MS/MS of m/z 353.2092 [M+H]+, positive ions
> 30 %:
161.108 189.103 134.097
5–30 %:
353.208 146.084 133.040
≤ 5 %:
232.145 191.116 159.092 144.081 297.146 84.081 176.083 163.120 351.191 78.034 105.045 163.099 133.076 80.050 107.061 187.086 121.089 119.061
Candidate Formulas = C11H26ClFN10 (+1.4 ppm), C19H24N6O (+2.2 ppm), C19H32N2S2 (+3.5 ppm); 36 CHNOPSFCl formulas within 10 ppm
Formula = C19H24N6O
Smiles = N1(c2cnccn2)CCN(C(=O)c2ccnc(N3CCC(C)C3)c2)CC1
Instrument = Bruker timsTOF Pro 2
Collision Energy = 40 eV
Ccs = 194.8
